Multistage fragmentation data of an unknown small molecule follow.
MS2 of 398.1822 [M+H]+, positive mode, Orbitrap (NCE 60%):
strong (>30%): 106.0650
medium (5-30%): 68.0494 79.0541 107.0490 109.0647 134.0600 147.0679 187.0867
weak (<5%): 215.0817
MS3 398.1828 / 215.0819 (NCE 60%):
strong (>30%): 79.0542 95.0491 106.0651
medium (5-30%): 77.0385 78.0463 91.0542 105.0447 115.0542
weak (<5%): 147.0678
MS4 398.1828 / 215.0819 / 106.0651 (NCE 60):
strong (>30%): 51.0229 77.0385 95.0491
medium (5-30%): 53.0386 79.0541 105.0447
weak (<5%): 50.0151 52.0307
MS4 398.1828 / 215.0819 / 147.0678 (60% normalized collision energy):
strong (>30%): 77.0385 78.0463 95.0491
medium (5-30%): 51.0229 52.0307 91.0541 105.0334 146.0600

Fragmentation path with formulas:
C20H24N5O4+, minus C8H13N3O2 gives C12H11N2O2+, minus C5H3NO2 gives C7H8N+
C20H24N5O4+, minus C8H13N3O2 gives C12H11N2O2+, minus C3H2NO gives C9H9NO+
formula	C20H23N5O4
smiles	CCc1nnc(C2CC(O)CN2C(=O)C2=NN(c3cccc(C)c3)C(=O)CC2)o1
